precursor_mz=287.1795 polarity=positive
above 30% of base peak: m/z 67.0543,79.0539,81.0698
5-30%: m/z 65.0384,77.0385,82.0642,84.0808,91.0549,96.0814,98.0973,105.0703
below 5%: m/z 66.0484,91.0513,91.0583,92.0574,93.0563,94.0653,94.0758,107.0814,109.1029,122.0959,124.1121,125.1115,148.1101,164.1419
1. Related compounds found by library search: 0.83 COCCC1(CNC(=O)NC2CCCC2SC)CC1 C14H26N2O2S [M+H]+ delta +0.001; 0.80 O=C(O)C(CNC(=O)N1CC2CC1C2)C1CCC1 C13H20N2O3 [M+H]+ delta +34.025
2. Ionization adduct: [M+H]+
3. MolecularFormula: C14H26N2O2S
4. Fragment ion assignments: 98.0973 C6H12N+, 84.0808 C5H10N+, 82.0642 C5H8N+, 81.0698 C6H9+, 79.0539 C6H7+, 77.0385 C6H5+, 67.0543 C5H7+, 65.0384 C5H5+
5. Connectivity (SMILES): CNS(=O)(=O)C1CCN(CC2CC3(CCC3)C2)CC1
6. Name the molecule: N-methyl-1-({spiro[3.3]heptan-2-yl}methyl)piperidine-4-sulfonamide
7. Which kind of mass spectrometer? Bruker timsTOF Pro 2
8. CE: 60 eV
9. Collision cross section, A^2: 170.0
